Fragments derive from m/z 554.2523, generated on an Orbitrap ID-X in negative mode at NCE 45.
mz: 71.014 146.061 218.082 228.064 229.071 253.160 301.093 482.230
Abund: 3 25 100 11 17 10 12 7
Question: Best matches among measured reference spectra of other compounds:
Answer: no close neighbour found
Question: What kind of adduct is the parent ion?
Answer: [M-H]-
Question: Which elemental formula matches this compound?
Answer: C32H36F3NO4
Question: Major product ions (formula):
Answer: 301.093 C14H14F3NO3-; 253.160 C18H21O-; 229.071 C11H10F3NO-; 228.064 C11H9F3NO-; 218.082 C12H12NO3-; 146.061 C9H8NO-; 71.014 C3H3O2-
Question: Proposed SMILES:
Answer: Cc1cc(OC(CCC(F)(F)F)c2ccc(C(=O)NCCC(=O)O)cc2)cc(C)c1-c1ccc(C(C)(C)C)cc1
Question: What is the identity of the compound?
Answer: Adomeglivant
